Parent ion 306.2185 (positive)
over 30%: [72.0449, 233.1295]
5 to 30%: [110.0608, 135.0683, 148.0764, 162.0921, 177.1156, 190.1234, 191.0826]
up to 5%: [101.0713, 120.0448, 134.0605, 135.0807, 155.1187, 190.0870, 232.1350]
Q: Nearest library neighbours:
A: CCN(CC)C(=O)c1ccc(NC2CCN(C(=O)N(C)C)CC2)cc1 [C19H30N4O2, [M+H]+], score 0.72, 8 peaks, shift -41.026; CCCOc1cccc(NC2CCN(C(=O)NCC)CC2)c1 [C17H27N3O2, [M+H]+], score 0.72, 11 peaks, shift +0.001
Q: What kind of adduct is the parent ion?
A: [M+H]+
Q: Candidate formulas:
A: C17H27N3O2 (+2.9 ppm), C12H28ClN7 (+5.7 ppm), C14H31N3O2S (-8.1 ppm); 9 CHNOPSFCl formulas within 10 ppm
Q: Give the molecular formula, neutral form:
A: C17H27N3O2
Q: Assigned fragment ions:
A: 233.1295 C13H17N2O2+; 110.0608 C6H8NO+; 72.0449 C3H6NO+
Q: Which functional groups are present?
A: aniline nitrogen; urea; benzene ring; piperidine
Q: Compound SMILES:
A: CCCOc1cccc(NC2CCN(C(=O)N(C)C)CC2)c1
Q: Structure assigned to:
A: N,N-dimethyl-4-[(3-propoxyphenyl)amino]piperidine-1-carboxamide
Q: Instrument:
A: Bruker timsTOF Pro 2
Q: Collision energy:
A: 40 eV
Q: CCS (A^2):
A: 177.8
